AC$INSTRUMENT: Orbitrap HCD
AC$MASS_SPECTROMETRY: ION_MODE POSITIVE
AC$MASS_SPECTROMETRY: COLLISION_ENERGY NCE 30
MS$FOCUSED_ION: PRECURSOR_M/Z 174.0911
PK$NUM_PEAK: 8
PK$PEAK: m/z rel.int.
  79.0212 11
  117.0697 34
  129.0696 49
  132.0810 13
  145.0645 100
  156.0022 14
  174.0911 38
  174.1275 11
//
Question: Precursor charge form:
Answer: [M+H-H2O]+
Question: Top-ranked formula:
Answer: C11H13NO2
Question: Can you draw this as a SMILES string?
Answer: O=C(O)C1CNCC1c1ccccc1
